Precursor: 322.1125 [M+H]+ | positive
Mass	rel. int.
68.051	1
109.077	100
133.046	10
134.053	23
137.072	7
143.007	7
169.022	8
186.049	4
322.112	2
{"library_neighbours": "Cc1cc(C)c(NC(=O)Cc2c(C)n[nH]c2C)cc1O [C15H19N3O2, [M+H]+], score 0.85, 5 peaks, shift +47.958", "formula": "C16H17ClFN3O", "precursor_ion": "C16H18ClFN3O+", "smiles": "Cc1n[nH]c(C)c1CC(=O)NC1CC1c1ccc(Cl)c(F)c1", "name": "N-[(1R,2S)-2-(4-chloro-3-fluorophenyl)cyclopropyl]-2-(3,5-dimethyl-1H-pyrazol-4-yl)acetamide", "instrument": "Bruker timsTOF Pro 2", "collision_energy": "40 eV", "ccs": "187.7"}
